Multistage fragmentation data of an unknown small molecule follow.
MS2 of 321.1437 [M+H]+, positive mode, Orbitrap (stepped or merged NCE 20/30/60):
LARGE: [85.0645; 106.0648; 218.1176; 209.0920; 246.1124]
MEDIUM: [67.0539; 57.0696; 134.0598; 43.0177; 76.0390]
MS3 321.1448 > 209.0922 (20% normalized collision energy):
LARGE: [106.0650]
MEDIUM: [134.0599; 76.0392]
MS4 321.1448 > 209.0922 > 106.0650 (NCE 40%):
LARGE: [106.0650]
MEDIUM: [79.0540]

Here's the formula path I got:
C16H21N2O5+ -(C6H8O2)-> C10H13N2O3+ -(C3H5NO3)-> C7H8N+
Q: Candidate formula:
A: C16H20N2O5
Q: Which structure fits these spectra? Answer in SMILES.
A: C(=O)(Nc1ccc(CC(=O)NCC(=O)O)cc1)C1CCCCO1
